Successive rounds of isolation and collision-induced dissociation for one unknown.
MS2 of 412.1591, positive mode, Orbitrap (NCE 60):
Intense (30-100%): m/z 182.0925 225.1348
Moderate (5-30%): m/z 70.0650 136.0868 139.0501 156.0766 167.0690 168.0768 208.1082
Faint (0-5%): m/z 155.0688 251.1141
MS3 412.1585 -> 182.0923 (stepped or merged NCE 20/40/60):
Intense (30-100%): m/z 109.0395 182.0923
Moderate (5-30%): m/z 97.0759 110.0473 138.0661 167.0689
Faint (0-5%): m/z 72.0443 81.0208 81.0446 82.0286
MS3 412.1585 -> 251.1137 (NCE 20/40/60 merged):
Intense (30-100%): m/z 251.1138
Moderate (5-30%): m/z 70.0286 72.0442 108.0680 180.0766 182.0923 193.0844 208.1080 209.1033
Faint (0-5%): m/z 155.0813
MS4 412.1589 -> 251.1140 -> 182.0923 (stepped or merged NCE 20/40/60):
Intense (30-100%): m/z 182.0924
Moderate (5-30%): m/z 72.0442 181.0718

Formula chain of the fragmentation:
C18H21F3N5O3+ -(C10H9F3N2O)-> C8H12N3O2+
C18H21F3N5O3+ -(C7H6F3N)-> C11H15N4O3+ -(C3H3NO)-> C8H12N3O2+
{"adduct": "[M+H]+", "formula": "C18H20F3N5O3", "smiles": "COc1cc(N2CCN(C(=O)Nc3cccc(C(F)(F)F)c3)CC2)nc(OC)n1"}
